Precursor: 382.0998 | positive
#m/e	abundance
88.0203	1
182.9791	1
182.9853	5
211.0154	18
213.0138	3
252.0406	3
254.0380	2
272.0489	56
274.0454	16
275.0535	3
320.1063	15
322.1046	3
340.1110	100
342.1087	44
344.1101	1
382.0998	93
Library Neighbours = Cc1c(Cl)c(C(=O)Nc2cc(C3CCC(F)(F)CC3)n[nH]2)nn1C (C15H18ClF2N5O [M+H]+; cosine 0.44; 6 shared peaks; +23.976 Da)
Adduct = [M+Na]+
Formula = C17H20ClF2NO3
Rdbe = 7
Groups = amide, benzene ring, aryl chloride
Smiles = O=C(c1cc(Cl)c2c(c1)OCCCO2)N(CC(F)F)CC1CCC1
Instrument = Bruker timsTOF Pro 2
Collision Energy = 20/40/60 eV combined
Ccs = 197.6
